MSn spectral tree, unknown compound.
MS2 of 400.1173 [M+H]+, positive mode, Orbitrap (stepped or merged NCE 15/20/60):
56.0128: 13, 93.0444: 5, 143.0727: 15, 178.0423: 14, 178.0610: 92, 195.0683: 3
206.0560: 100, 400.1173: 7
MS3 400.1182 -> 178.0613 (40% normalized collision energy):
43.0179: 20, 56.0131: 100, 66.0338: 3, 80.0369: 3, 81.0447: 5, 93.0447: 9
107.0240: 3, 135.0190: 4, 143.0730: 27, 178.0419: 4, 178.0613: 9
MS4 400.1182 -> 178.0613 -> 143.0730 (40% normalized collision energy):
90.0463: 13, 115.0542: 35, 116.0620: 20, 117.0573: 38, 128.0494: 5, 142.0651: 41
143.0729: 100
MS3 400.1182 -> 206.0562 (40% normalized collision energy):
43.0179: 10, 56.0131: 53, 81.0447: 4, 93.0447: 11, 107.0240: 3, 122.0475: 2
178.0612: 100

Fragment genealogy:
C19H19ClN5O3+ -(C11H11ClN2O)-> C8H8N3O2+
C19H19ClN5O3+ -(C10H11ClN2)-> C9H8N3O3+
FORMULA: C19H18ClN5O3
SMILES: Cc1nn(CC(=O)NCCc2c[nH]c3ccc(Cl)cc23)c(=O)c2noc(C)c12
NAME: N-[2-(5-CHLORO-1H-INDOL-3-YL)ETHYL]-2-{3,4-DIMETHYL-7-OXO-6H,7H-[1,2]OXAZOLO[3,4-D]PYRIDAZIN-6-YL}ACETAMIDE
